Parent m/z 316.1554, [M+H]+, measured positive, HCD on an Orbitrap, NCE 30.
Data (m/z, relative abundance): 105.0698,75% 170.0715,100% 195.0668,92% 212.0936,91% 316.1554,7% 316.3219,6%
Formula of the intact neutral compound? C19H17N5. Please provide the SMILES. CC(N=C(NC#N)Nc1cccc2ncccc12)c1ccccc1.
